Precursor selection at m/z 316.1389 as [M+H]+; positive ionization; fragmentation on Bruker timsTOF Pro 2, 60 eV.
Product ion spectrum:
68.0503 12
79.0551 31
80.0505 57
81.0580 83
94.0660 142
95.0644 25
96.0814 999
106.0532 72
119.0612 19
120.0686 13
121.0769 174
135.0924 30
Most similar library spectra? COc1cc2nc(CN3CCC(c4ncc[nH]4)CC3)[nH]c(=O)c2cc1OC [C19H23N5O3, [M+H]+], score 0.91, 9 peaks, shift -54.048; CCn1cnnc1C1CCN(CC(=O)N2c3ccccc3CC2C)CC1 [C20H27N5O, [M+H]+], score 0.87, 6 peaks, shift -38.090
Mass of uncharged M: 315.1307
Formula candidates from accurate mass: C15H20ClF2N3 (+0.8 ppm), C13H16F3N5O (+2.9 ppm), C12H27Cl2N3S (+4.3 ppm), C16H15F2N5 (+6.6 ppm), C10H17N7O5 (+8.0 ppm); 35 CHNOPSFCl formulas within 10 ppm
Determine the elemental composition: C13H16F3N5O
Structure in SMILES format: FC(F)(F)Cc1noc(CN2CCC(c3ncc[nH]3)CC2)n1
